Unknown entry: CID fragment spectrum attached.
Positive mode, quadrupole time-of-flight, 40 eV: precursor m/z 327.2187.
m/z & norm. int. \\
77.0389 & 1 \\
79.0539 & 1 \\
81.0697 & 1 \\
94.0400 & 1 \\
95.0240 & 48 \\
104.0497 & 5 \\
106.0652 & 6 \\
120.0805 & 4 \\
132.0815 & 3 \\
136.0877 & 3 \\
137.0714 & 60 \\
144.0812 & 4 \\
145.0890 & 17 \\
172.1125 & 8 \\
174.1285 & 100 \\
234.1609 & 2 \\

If [M+H]+ is correct, the neutral compound is 327.2187 - 1.0073 = 326.2114 Da.
20 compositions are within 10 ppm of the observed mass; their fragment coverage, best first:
C19H26N4O +2.3 ppm, 98%
C16H27FN4O2 -1.2 ppm, 94%
C16H30N4OS -8.0 ppm, 94%
C17H31N2O2P -2.7 ppm, 91%
The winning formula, C19H26N4O, shows a +2.3 ppm deviation and RDBE 9.
Consistent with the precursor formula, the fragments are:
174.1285 C12H16N+, loss of C7H11N3O
172.1125 C12H14N+, loss of C7H13N3O
145.0890 C10H11N+, loss of C9H16N3O
144.0812 C10H10N+, loss of C9H17N3O
137.0714 C7H9N2O+, loss of C12H18N2
120.0805 C8H10N+, loss of C11H17N3O
106.0652 C7H8N+, loss of C12H19N3O
104.0497 C7H6N+, loss of C12H21N3O
95.0240 C4H3N2O+, loss of C15H24N2
Fragmentation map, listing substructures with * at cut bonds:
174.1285 *CC1CCN(c2ccccc2)CC1
172.1125 *CC1CCN(c2ccccc2)CC1
145.0890 *CCN(CC*)c1ccccc1
144.0812 *CCN(CC*)c1ccccc1
Solution: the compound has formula C19H26N4O and SMILES CC(C)n1ccc(C(=O)NCC2CCN(c3ccccc3)CC2)n1.
